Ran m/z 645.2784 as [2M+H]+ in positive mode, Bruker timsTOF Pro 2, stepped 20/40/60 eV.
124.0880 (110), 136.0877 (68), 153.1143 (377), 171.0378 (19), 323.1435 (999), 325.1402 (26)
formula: C16H20ClFN4
smiles: CC(C)(NCc1nnc2n1CCCC2)c1cccc(Cl)c1F
